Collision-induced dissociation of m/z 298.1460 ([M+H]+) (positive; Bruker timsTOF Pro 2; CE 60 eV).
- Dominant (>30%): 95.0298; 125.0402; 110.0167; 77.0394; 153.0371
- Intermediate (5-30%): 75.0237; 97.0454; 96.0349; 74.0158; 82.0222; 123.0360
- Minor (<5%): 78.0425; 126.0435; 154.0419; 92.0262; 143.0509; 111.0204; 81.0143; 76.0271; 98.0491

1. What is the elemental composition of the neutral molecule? C15H20FNO4
2. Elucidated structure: COc1cc(C(=O)N2CCC(OCCO)CC2)ccc1F
